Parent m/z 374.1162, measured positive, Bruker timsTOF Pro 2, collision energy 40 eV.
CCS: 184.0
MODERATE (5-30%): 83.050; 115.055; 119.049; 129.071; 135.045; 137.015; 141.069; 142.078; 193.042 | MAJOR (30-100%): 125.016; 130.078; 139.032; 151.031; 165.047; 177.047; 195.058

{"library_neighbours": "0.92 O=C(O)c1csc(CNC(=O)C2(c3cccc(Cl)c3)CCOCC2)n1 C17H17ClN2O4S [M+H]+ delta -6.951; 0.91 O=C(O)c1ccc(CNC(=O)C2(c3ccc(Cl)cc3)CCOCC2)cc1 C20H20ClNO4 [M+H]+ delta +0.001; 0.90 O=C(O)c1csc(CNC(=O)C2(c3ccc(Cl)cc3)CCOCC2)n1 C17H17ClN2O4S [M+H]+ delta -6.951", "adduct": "[M+H]+", "formula": "C20H20ClNO4", "diagnostic_ions": "125.016 = chlorobenzyl", "rdbe": "11", "smiles": "O=C(O)c1cccc(CNC(=O)C2(c3cccc(Cl)c3)CCOCC2)c1", "name": "3-({[4-(3-chlorophenyl)oxan-4-yl]formamido}methyl)benzoic acid"}
